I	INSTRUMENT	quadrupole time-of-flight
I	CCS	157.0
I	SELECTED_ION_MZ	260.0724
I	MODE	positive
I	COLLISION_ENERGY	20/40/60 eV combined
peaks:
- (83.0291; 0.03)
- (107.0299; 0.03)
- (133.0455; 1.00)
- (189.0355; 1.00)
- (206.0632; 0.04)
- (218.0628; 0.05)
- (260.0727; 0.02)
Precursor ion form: [M+H-H2O]+
Give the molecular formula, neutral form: C14H12FNO4
Annotate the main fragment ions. 218.0628 C12H9FNO2+, 206.0632 C11H9FNO2+, 189.0355 C11H6FO2+, 133.0455 C9H6F+
Can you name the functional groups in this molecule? carboxylic acid; amide; benzene ring; furan; aryl fluoride
Report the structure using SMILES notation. O=C(O)CCNC(=O)c1ccc(-c2ccc(F)cc2)o1
Compound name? 3-{[5-(4-fluorophenyl)furan-2-yl]formamido}propanoic acid
